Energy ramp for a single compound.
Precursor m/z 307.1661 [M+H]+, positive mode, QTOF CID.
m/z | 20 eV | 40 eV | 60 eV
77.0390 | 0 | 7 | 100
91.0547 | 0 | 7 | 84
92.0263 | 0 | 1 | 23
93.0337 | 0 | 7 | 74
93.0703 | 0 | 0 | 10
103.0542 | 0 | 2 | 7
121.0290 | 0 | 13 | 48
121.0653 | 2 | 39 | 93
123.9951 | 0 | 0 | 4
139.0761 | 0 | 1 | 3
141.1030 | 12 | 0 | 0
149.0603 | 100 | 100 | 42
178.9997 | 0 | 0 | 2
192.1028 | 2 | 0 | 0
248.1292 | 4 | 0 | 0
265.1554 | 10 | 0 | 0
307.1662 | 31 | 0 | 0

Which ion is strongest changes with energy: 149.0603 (C9H9O2+) at the low end, 77.0390 (C6H5+) at the high end.
Which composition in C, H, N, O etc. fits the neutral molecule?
C16H22N2O4
In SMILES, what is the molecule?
CCOc1cccc(C(=O)N2CCOC(CNC(C)=O)C2)c1
